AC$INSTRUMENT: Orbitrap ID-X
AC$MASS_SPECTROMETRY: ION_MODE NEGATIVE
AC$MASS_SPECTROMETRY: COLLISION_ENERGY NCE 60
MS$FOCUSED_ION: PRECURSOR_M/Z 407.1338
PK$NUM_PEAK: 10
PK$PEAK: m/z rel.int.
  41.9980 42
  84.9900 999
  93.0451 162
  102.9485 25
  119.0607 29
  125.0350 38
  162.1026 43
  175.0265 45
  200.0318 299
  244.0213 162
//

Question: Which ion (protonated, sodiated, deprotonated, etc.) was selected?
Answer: [M-H]-
Question: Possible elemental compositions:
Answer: C13H27ClF2N4O4S (+0.3 ppm), C19H19F3N4O3 (+0.4 ppm), C15H29N4O3PS2 (-1.9 ppm), C22H21FN4OS (-2.3 ppm), C24H24O4S (+3.8 ppm); 88 CHNOPSFCl formulas within 5 ppm
Question: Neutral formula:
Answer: C19H19F3N4O3
Question: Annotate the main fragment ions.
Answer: 125.0350 C5H5N2O2-; 41.9980 CNO-
Question: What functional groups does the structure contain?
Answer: amide, benzene ring, pyridine, piperazine, trifluoromethyl
Question: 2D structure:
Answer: C(=O)(NCC(=O)N1CCN(c2ccccn2)CC1)c1ccc(OC(F)(F)F)cc1
Question: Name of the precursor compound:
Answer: N-{2-OXO-2-[4-(PYRIDIN-2-YL)PIPERAZIN-1-YL]ETHYL}-4-(TRIFLUOROMETHOXY)BENZAMIDE
